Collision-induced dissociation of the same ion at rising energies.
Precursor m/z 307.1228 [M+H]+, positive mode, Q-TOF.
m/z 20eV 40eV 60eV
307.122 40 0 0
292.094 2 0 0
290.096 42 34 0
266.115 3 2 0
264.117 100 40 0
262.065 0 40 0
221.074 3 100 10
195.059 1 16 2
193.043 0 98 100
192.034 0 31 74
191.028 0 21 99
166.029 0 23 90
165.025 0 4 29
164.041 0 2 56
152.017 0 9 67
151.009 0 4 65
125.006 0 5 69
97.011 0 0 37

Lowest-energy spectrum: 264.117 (C13H18N3OS+) on top. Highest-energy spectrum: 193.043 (C9H9N2OS+) on top.
Assigned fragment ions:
290.096 C14H16N3O2S+, 264.117 C13H18N3OS+, 262.065 C12H12N3O2S+, 221.074 C11H13N2OS+, 195.059 C9H11N2OS+, 193.043 C9H9N2OS+, 192.034 C9H8N2OS+, 191.028 C9H7N2OS+
Based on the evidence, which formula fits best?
C14H18N4O2S
Identify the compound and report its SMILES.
CCOc1ccc2nc(N3CCN(C(N)=O)CC3)sc2c1
